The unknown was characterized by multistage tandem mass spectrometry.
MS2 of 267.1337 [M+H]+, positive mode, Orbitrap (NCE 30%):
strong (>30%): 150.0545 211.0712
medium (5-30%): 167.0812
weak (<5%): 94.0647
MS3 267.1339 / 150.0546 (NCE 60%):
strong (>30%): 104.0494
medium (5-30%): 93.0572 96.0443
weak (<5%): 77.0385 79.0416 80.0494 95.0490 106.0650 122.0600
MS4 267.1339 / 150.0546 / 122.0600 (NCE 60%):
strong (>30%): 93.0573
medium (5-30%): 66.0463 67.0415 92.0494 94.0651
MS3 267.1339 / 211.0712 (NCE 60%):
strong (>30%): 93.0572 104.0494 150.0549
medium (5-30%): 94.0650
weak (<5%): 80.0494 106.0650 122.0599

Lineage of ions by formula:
C13H19N2O4+, minus C5H11NO2 gives C8H8NO2+, minus CO gives C7H8NO+
C13H19N2O4+, minus C4H8 gives C9H11N2O4+
formula	C13H18N2O4
smiles	CC(C)(C)OC(=O)NC(Cc1ccncc1)C(=O)O
